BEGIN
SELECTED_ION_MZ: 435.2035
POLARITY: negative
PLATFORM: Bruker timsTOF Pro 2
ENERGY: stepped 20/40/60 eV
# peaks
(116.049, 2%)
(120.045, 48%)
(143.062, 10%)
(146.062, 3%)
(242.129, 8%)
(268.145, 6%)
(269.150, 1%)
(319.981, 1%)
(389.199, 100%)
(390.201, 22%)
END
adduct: [M+HCOO]-
fragments: 389.199 C23H25N4O2-; 268.145 C16H18N3O-; 242.129 C14H16N3O-; 143.062 C9H7N2-; 120.045 C7H6NO-
neutral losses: CH2O2 (formic acid from the adduct) to 389.199
formula: C23H26N4O2
groups: amide, tertiary amine, nitrile, benzene ring, piperazine
smiles: CC(CC(=O)N1CCN(Cc2ccc(C#N)cc2)CC1)NC(=O)c1ccccc1
